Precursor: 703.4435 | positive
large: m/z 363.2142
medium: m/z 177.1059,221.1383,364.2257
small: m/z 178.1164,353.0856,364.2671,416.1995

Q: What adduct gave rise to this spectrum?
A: [2M+Na]+
Q: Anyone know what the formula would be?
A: C20H28N4O
Q: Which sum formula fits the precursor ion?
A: C40H56N8NaO2+
Q: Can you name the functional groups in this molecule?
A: urea; benzene ring; imidazole
Q: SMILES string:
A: Cn1ccnc1CC(NC(=O)N1CC(C)(C)C1(C)C)c1ccccc1
Q: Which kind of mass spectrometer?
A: Bruker timsTOF Pro 2
Q: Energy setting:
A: 20 eV
Q: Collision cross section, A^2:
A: 276.4
